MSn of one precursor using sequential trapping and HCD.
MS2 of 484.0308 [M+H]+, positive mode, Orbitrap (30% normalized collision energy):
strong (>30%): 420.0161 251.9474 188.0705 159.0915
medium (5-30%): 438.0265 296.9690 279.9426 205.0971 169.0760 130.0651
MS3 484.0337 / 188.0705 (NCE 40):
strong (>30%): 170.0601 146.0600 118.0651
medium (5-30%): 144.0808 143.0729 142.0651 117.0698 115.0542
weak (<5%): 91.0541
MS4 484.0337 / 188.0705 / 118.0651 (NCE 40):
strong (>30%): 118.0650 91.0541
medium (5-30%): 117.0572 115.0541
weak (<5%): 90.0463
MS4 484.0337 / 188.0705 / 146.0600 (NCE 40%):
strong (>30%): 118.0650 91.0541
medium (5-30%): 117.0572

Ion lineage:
C22H19BrN3O3S+, minus C11H9BrN2OS gives C11H10NO2+, minus C3H2O2 gives C8H8N+
C22H19BrN3O3S+, minus C11H9BrN2OS gives C11H10NO2+, minus C2H2O gives C9H8NO+
{"formula": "C22H18BrN3O3S", "class": "Organic acids and derivatives / Carboxylic acids and derivatives", "smiles": "O=C(Cc1csc(-c2cccc(Br)c2)n1)NC(Cc1c[nH]c2ccccc12)C(=O)O"}
